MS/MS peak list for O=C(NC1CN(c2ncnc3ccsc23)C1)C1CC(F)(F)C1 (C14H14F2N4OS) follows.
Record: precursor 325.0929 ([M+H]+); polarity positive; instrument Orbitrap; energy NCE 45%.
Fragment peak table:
mass/charge & abundance & Annotation \\
56.0494 & 4 & C3H6N+ \\
151.0324 & 3 &  \\
152.0276 & 16 & C6H6N3S+ \\
163.0324 & 2 & C8H7N2S+ \\
164.0276 & 100 & C7H6N3S+ \\
165.0356 & 3 & C7H7N3S+ \\
178.0434 & 38 & C8H8N3S+ \\
190.0434 & 53 & C9H8N3S+ \\
207.0700 & 3 & C9H11N4S+ \\
208.0541 & 21 &  \\
261.0807 & 8 & C12H13N4OS+ \\
325.0930 & 26 & C14H15F2N4OS+ \\
